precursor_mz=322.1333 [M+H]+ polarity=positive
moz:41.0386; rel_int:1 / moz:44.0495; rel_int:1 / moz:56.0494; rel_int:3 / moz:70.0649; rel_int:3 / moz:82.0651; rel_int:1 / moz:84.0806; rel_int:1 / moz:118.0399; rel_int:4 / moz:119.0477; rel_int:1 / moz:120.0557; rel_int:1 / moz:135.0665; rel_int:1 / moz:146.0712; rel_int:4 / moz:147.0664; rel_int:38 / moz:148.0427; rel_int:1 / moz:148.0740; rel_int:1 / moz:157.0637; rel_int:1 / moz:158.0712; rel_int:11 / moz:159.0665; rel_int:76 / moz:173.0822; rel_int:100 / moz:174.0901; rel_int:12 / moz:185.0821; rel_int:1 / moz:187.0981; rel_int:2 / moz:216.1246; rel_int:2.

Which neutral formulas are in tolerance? C14H19N5O2S (+0.2 ppm), C10H22ClF2N3O4 (-2.1 ppm), C9H20ClN9S (+2.9 ppm); 23 CHNOPSFCl formulas within 5 ppm. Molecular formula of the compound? C14H19N5O2S. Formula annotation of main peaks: 173.0822 C9H9N4+, 159.0665 C8H7N4+, 147.0664 C7H7N4+. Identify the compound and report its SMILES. CN(CC1CN(c2ncnc3[nH]ccc23)C1)S(=O)(=O)C1CC1. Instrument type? Orbitrap ID-X. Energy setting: NCE 60%.
